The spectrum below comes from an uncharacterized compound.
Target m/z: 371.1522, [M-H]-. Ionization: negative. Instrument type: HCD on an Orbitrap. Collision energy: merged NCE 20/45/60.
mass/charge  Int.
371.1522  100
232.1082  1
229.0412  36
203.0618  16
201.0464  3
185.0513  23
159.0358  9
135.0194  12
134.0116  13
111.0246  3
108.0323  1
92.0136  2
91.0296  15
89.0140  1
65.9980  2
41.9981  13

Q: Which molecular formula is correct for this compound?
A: C19H21FN4O3
Q: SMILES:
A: O=C(Nc1ccc(Oc2ccc(F)cc2)nc1)N1CCN2CCOCC2C1
Q: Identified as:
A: N-[6-(4-fluorophenoxy)pyridin-3-yl]-octahydropyrazino[2,1-c][1,4]oxazine-8-carboxamide
